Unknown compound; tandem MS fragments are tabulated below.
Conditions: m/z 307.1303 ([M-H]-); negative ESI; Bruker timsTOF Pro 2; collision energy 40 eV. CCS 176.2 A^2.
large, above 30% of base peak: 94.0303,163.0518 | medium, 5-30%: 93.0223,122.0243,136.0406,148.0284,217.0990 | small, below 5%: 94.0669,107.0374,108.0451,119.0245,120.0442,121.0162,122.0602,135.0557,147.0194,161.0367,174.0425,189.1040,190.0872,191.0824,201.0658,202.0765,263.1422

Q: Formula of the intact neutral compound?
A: C15H20N2O5
Q: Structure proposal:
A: CCOC1CC(NC(=O)c2cc[nH]c(=O)c2)(C(=O)O)C1(C)C
